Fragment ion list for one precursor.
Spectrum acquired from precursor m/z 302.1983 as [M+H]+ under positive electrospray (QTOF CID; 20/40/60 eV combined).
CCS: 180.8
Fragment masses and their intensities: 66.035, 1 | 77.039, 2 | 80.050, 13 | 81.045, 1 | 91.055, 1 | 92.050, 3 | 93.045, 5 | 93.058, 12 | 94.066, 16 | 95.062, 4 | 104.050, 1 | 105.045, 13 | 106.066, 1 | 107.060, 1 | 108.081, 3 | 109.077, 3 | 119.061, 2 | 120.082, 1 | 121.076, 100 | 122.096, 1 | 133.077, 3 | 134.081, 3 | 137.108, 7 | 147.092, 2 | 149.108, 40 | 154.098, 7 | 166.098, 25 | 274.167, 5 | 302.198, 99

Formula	C16H23N5O
Smiles	COCc1nc(C)cc(NCc2c(C3CCC3)cnn2C)n1
